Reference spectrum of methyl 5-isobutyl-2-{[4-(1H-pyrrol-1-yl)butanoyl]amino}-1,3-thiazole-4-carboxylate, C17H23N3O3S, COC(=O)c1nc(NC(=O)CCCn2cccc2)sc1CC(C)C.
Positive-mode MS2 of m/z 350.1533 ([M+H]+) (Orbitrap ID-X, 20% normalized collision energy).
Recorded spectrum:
{"data": [[136.076, 0.262, "C8H10NO+"], [183.059, 0.050, "C8H11N2OS+"], [201.069, 0.505, "C8H13N2O2S+"], [215.085, 1.000, "C9H15N2O2S+"], [318.127, 0.613, "C16H20N3O2S+"], [350.153, 0.165, "C17H24N3O3S+"]]}
